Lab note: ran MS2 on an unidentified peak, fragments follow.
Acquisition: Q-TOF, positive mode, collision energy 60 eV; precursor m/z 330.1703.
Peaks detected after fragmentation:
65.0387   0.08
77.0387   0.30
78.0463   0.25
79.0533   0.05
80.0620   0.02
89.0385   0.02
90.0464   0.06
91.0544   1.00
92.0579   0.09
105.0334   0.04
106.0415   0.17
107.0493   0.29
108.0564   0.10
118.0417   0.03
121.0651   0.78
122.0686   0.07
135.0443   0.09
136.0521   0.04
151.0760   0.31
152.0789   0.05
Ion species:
[M+H]+
What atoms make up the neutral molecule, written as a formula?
C19H23NO4
Substructure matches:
amide, methoxy, benzene ring
Annotation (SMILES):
COc1cccc(CNC(=O)CCc2ccc(OC)c(OC)c2)c1
